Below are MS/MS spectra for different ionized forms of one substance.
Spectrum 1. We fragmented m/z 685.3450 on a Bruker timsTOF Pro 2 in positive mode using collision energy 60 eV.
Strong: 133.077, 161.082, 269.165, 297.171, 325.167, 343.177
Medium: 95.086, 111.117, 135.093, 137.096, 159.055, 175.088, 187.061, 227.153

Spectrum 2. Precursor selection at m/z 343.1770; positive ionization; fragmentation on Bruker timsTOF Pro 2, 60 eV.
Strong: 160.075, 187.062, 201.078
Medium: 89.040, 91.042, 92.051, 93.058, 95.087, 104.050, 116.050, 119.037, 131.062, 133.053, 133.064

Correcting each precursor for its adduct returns 342.1689 from 685.3450 as [2M+H]+, 342.1697 from 343.1770 as [M+H]+.
{"formula": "C18H22N4O3", "fragments": "from the [M+H]+ precursor, 201.078 C10H9N4O+, 187.062 C9H7N4O+, 160.075 C10H10NO+, 116.050 C8H6N+, 104.050 C7H6N+", "smiles": "O=C(CC1(C(=O)O)CCCCCC1)Nc1cccc(-n2ccnn2)c1"}
